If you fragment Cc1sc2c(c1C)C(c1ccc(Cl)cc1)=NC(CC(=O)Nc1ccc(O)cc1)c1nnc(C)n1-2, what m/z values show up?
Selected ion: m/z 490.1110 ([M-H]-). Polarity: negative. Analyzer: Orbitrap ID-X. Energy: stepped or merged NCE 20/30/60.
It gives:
82.041 (2, C3H4N3-), 107.037 (6), 108.045 (7, C6H6NO-), 134.025 (8, C7H4NO2-), 135.027 (3), 160.022 (2), 189.078 (5), 243.070 (3), 285.025 (5), 300.024 (15), 304.078 (4), 319.075 (2), 321.090 (13), 339.046 (14, C17H12ClN4S-), 340.054 (24), 341.062 (19), 353.062 (8, C18H14ClN4S-), 355.077 (20, C18H16ClN4S-), 456.121 (6), 490.109 (100, C25H21ClN5O2S-)
